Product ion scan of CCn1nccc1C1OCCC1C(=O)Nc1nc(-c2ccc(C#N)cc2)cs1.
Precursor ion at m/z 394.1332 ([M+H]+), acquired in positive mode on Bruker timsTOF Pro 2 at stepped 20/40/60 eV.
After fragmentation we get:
intense (>30%): m/z 228.024
moderate (5-30%): m/z 167.119 160.022 394.135 201.013 116.050
faint (<5%): m/z 202.044 193.098 173.018 159.014 121.077 133.011
